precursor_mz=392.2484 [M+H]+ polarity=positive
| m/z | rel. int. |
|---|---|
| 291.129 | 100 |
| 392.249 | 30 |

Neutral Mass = 391.2406
Formula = C20H33N5OS
Smiles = CCN(CCC1CCN(Cc2cc(=O)n3nc(C)sc3n2)CC1)CC(C)C
Instrument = Bruker timsTOF Pro 2
Collision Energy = 20 eV
Ccs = 194.5
